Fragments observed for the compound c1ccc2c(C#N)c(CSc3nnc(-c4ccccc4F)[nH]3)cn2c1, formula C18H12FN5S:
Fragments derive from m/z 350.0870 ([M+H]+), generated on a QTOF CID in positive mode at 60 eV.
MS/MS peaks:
155.061 / 100
128.050 / 39
101.039 / 16
129.048 / 11
78.034 / 10
102.034 / 5
77.039 / 5
153.045 / 4
Ion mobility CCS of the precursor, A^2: 178.1
